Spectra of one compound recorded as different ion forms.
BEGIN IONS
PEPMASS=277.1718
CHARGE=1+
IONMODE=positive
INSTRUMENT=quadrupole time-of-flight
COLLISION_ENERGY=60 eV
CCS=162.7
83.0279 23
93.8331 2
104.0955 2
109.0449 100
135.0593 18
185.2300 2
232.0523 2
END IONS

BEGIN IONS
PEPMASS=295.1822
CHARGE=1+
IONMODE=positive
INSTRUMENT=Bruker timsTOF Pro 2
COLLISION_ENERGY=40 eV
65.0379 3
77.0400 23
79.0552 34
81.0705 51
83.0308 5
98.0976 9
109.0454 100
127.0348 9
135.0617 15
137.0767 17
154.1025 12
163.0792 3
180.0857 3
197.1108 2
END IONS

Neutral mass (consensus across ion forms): 294.1751 from 277.1718 as [M+H-H2O]+, 294.1749 from 295.1822 as [M+H]+
1. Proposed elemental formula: C16H23FN2O2
2. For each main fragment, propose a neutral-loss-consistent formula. from the [M+H]+ precursor, 154.1025 C9H13FN+, 137.0767 C9H10F+, 135.0617 C9H8F+, 109.0454 C7H6F+, 81.0705 C6H9+
3. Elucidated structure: O=C(NCCCc1cccc(F)c1)NCCC1(O)CCC1
